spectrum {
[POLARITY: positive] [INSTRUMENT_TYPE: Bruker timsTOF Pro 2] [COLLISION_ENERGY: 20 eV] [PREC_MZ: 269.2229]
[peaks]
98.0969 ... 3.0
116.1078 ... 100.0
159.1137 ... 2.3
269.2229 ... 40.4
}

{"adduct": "[M+H]+", "formula": "C15H28N2O2", "name": "N-cyclooctyl-3-(hydroxymethyl)piperidine-1-carboxamide", "smiles": "O=C(NC1CCCCCCC1)N1CCCC(CO)C1"}
